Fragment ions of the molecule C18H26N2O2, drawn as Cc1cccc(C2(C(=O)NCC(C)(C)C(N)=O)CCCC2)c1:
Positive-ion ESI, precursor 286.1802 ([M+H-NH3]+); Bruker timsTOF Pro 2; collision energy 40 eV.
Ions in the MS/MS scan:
mz=105.0706 int=100;
mz=118.0652 int=9;
mz=240.0771 int=9
Collision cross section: 175.7
